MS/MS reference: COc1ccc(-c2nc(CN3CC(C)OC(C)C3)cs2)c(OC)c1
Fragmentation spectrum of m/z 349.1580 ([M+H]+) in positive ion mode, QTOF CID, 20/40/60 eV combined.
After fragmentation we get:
mz=234.059 intensity=100 label=C12H12NO2S+
mz=349.158 intensity=48 label=C18H25N2O3S+
mz=164.071 intensity=30
mz=70.995 intensity=9
mz=236.140 intensity=9
mz=236.058 intensity=7
mz=137.060 intensity=7 label=C8H9O2+
mz=149.047 intensity=6
Collision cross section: 185.8
